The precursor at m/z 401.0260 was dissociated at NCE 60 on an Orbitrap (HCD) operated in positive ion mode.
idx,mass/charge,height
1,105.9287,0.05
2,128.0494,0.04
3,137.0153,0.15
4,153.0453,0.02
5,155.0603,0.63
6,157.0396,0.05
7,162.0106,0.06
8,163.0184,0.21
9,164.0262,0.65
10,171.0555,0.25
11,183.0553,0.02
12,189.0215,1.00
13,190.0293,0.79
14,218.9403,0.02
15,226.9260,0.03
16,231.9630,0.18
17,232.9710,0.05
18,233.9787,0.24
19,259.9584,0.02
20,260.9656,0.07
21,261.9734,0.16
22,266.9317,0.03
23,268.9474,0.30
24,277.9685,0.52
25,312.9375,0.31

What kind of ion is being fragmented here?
[M+H]+
Based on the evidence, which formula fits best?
C16H18BrClN2O3
What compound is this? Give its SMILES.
CCOC(=O)c1nc(Br)n(C(C)C)c1C(O)c1ccc(Cl)cc1
